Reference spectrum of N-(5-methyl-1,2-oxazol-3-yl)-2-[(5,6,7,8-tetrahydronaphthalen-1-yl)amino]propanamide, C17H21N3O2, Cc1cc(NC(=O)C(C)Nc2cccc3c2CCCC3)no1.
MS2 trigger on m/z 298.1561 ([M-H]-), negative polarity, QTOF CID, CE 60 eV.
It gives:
**big peaks, above 30% of base peak** 82.018 97.041
**mid-size peaks, 5-30%** 96.036 112.050 144.069
Collision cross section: 182.1
